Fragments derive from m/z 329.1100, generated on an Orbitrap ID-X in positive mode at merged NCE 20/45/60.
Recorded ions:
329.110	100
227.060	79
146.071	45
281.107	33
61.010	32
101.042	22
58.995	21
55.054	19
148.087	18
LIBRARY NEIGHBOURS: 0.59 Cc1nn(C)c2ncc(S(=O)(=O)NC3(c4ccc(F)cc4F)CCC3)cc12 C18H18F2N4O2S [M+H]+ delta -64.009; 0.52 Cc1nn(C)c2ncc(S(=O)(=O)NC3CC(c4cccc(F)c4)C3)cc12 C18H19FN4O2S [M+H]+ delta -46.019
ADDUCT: [M+H-H2O]+
FORMULA: C13H22N4O3S2
GROUPS: alcohol; sulfonamide; thioether
SMILES: c1cc(NCC(C)(O)CSC)nnc1S(=O)(=O)NCC1CC1
